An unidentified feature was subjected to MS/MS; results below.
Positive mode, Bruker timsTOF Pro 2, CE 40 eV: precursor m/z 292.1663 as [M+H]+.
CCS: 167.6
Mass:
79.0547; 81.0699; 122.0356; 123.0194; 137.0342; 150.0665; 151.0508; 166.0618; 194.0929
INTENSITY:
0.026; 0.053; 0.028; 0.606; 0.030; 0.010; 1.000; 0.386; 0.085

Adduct [M+H]+ -> M = 292.1663 - 1.0073 = 291.1590 Da
15 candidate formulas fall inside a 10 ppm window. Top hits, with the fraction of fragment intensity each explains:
C15H21N3O3 +2.5 ppm, 100%
C13H26NO4P -3.2 ppm, 99%
C14H26ClNO3 -3.8 ppm, 97%
C10H22ClN7O +5.5 ppm, 98%
Rather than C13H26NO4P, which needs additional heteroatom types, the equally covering C15H21N3O3 is selected (+2.5 ppm, RDBE 7).
Fragment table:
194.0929 C9H12N3O2+, loss of C6H10O
166.0618 C7H8N3O2+, loss of C8H14O
151.0508 C7H7N2O2+, loss of C8H15NO
123.0194 C5H3N2O2+, loss of C10H19NO
81.0699 C6H9+, loss of C9H13N3O3
Annotation: O=C(c1cnn2c1OCCC2)N1CCOCC12CCCC2, C15H21N3O3
